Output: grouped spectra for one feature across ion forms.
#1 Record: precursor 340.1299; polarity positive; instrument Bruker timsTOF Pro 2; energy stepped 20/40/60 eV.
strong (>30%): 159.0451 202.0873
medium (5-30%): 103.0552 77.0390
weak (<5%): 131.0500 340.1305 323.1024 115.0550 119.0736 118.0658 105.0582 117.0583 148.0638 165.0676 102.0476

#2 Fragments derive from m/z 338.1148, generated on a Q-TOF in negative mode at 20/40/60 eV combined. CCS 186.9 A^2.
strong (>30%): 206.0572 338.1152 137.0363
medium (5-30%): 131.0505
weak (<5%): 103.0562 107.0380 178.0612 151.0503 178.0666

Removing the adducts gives 339.1226 from 340.1299 as [M+H]+, 339.1221 from 338.1148 as [M-H]-.
{"formula": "C18H17N3O4", "fragments": "from the [M+H]+ precursor, 202.0873 C12H12NO2+, 159.0451 C10H7O2+, 131.0500 C9H7O+, 103.0552 C8H7+, 77.0390 C6H5+", "smiles": "Cc1c(C(=O)NCCNc2ccc([N+](=O)[O-])cc2)oc2ccccc12"}
